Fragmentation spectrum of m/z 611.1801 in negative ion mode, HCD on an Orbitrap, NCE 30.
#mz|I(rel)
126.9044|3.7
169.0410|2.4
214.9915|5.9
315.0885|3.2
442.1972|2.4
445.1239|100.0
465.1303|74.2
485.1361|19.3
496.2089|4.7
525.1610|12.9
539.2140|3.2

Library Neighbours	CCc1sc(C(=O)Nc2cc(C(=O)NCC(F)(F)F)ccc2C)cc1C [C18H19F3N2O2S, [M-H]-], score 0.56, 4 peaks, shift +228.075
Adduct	[M+HCOO]-
Neutral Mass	566.1824
Formula	C27H25F3N8OS
Smiles	N#Cc1cc2cc(CN3CCC(Nc4ncnc5sc(CC(F)(F)F)cc45)CC3)c(O)cc2n1Cc1cn[nH]c1
